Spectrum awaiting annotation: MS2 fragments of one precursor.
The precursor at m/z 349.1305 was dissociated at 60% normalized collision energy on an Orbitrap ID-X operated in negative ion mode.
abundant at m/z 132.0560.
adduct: [M-H]-
formula: C19H18N4O3
smiles: N(C(=O)C1CC(=O)n2c(nc3ccccc32)N1)c1ccccc1OCC
